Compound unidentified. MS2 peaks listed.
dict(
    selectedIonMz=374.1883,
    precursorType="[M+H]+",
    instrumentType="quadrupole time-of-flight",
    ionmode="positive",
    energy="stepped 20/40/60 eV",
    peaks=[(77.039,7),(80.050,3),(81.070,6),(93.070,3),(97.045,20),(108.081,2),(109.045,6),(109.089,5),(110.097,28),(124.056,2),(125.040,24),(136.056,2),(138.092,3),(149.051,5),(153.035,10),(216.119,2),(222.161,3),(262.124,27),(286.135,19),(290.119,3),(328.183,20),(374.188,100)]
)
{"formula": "C20H24FN3O3", "smiles": "CC(C)c1noc(C23CCCC2CN(C(C(=O)O)c2ccccc2F)C3)n1"}
